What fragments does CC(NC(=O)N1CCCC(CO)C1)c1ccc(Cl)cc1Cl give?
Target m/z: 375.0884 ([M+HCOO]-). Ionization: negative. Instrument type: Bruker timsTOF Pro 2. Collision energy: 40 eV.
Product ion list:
- 213.9822:359 [C9H6Cl2NO-]
- 198.9597:382 [C8H3Cl2NO-]
- 183.1143:866 [C9H15N2O2-]
- 178.0077:908 [C9H5ClNO-]
- 144.9620:999 [C6H3Cl2-]
- 122.0609:434 [C7H8NO-]
